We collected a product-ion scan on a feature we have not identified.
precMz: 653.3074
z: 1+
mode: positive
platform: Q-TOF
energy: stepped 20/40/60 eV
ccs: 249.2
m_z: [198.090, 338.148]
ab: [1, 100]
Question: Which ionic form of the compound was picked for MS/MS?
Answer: [2M+Na]+
Question: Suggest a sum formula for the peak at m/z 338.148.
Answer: C17H21N3NaO3+
Question: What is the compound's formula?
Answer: C17H21N3O3
Question: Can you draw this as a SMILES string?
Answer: c1ccn(C(C)C(=O)NCC(Cc2cccc(C)c2)C(=O)O)n1
Question: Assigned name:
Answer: 2-[(3-methylphenyl)methyl]-3-[2-(1H-pyrazol-1-yl)propanamido]propanoic acid
